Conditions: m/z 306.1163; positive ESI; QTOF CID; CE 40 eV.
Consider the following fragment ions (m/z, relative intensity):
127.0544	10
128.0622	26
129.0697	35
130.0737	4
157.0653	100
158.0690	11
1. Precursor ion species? [M+H]+
2. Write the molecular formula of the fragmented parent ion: C16H20NO3S+
3. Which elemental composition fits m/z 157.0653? C11H9O+
4. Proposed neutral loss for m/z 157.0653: C5H11NO2S
5. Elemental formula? C16H19NO3S
6. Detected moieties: amide, benzene ring, pyrrolidine
7. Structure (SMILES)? c1cc(C(=O)N2CCC(S(C)(=O)=O)C2)cc2c1C=CCC2
